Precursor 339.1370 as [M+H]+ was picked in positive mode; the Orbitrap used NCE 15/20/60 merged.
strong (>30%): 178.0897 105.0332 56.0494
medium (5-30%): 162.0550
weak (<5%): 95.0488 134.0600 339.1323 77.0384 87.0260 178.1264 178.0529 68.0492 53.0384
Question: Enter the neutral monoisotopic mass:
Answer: 338.1300
Question: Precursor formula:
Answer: C16H23N2O4S+
Question: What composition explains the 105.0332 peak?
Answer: C7H5O+
Question: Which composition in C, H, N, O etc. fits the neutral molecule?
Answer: C16H22N2O4S
Question: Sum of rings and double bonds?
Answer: 7
Question: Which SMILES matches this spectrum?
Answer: CC(C)CS(=O)(=O)C1CN(C(=O)CNC(=O)c2ccccc2)C1
